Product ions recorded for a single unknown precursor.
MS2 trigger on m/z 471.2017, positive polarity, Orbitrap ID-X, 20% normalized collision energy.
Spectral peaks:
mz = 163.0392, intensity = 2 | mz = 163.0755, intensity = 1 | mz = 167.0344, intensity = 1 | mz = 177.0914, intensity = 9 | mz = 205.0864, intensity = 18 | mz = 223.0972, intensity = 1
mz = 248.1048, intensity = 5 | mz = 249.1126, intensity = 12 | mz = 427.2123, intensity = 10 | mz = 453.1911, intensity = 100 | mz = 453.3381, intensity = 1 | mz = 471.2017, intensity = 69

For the [M+H]+ case the neutral comes to 471.2017 - 1.0073 = 470.1944 Da.
Entry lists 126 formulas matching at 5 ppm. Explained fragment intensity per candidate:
C26H30O8 +0.8 ppm, 100%
C24H32F2O5S +1.2 ppm, 100%
C13H31N10O5PS +1.5 ppm, 100%
Tie-break: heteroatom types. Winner C26H30O8 (+0.8 ppm, RDBE 12); runner-up C24H32F2O5S needs more element kinds.
Main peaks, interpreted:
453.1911 C26H29O7+, loss of water (H2O)
427.2123 C25H31O6+, loss of carbon dioxide (CO2)
249.1126 C14H17O4+, loss of C12H14O4
205.0864 C12H13O3+, loss of C14H18O5
177.0914 C11H13O2+, loss of C15H18O6
Assign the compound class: Phenylpropanoids and polyketides > Isocoumarins and derivatives
Identified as CCCCCc1cc2cc(O)cc(Oc3c(O)cc(O)c(C(=O)O)c3CCCCC)c2c(=O)o1 (molecular formula C26H30O8).
